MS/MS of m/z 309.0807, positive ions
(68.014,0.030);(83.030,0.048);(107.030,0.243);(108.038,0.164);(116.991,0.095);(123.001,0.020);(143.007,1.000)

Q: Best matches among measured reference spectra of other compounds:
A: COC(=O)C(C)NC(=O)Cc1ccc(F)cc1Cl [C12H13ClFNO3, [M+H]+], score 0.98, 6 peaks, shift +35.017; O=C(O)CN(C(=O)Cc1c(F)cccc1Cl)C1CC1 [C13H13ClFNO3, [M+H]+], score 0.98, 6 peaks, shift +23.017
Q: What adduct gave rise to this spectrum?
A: [M+H]+
Q: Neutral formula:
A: C15H14ClFN2O2
Q: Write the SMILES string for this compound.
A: c1(CN(C)C(=O)c2conc2C2CC2)c(F)cccc1Cl
Q: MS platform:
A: Bruker timsTOF Pro 2
Q: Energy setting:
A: 60 eV
Q: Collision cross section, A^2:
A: 163.9
